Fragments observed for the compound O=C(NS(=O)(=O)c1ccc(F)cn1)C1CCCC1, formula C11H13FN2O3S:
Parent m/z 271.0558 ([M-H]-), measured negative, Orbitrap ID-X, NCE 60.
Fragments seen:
41.9981 9 CNO-
64.0187 8 C4H2N-
85.0090 2
112.0198 100
